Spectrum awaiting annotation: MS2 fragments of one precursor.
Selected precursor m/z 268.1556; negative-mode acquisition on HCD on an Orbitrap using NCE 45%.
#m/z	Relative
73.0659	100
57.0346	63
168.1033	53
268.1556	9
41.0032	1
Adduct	[M-H]-
Formula	C14H23NO4
Smiles	CC(C)(C)OC(=O)N1CC(C(=O)O)C2(CCCC2)C1
